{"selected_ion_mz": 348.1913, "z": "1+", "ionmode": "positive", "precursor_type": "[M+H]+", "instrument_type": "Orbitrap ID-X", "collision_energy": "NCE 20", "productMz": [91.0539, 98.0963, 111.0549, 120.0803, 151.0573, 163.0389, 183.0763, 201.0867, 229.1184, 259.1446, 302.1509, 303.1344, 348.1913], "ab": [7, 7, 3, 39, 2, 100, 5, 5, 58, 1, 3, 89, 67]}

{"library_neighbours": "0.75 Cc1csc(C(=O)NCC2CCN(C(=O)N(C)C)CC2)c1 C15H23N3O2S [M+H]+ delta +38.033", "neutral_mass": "347.1845", "formula": "C18H25N3O4", "precursor_ion": "C18H26N3O4+", "smiles": "CN(C)C(=O)N1CCC(CNC(=O)c2cccc3c2OCCO3)CC1"}
